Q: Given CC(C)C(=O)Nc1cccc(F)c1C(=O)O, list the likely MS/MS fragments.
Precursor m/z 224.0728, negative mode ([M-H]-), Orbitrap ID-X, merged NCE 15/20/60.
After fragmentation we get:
110.041 100 [C6H5FN-]
180.083 55 [C10H11FNO-]
90.035 18 [C6H4N-]
224.072 8 [C11H11FNO3-]
